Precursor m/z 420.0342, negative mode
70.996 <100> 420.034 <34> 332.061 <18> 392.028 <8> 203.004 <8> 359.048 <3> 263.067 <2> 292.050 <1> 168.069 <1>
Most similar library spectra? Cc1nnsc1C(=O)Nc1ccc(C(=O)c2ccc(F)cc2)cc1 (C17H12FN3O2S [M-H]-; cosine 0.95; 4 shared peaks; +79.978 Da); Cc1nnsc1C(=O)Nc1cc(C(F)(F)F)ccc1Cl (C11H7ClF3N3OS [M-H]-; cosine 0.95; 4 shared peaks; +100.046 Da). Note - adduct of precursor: [M-H]-. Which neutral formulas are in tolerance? C13H11F4N7OS2 (+2.9 ppm), C19H12N5O3PS (+3.9 ppm), C15H9F6N5OS (-4.1 ppm); 138 CHNOPSFCl formulas within 5 ppm. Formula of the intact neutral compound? C15H9F6N5OS. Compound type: Benzenoids > Benzene and substituted derivatives > Anilides. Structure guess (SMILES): Cc1nnsc1C(=O)Nc1ccc(-n2nc(C(F)(F)F)cc2C(F)(F)F)cc1. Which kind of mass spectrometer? Orbitrap ID-X. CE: stepped or merged NCE 20/30/60.
